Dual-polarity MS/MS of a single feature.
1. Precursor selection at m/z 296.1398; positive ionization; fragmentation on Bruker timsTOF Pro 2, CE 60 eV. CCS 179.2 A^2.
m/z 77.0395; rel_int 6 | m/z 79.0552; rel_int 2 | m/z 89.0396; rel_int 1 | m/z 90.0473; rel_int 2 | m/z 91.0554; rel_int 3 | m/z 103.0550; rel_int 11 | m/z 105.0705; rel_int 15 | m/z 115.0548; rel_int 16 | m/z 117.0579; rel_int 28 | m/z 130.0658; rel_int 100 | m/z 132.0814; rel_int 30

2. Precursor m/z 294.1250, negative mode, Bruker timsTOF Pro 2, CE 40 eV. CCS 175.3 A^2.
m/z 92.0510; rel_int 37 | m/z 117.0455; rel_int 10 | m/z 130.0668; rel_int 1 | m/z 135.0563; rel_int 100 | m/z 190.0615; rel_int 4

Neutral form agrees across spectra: 295.1325 from 296.1398 as [M+H]+; 295.1323 from 294.1250 as [M-H]-.
1. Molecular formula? C17H17N3O2
2. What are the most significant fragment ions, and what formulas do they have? from the [M+H]+ precursor, 132.0814 C9H10N+, 130.0658 C9H8N+, 117.0579 C8H7N+, 115.0548 C9H7+, 105.0705 C8H9+
3. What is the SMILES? NC(=O)c1ccc(NC(=O)C2Cc3ccccc3CN2)cc1
